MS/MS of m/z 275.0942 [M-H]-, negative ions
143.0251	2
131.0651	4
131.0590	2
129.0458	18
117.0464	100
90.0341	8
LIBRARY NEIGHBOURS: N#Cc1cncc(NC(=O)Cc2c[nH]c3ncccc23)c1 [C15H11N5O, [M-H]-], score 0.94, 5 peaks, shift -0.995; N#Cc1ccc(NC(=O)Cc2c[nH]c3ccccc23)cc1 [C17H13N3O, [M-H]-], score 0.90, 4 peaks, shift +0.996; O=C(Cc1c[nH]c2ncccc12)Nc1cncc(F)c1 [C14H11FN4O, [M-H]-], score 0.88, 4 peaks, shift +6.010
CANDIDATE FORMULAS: C8H14ClFN8 (+0.3 ppm), C16H12N4O (+1.3 ppm), C9H18F2O7 (-2.1 ppm); 27 CHNOPSFCl formulas within 10 ppm
FORMULA: C16H12N4O
GROUPS: amide, nitrile, benzene ring, pyridine
SMILES: N#Cc1cccc(NC(=O)Cc2c[nH]c3ncccc23)c1
NAME: N-(3-cyanophenyl)-2-{1H-pyrrolo[2,3-b]pyridin-3-yl}acetamide
INSTRUMENT: Bruker timsTOF Pro 2
COLLISION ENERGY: 60 eV
CCS: 167.9
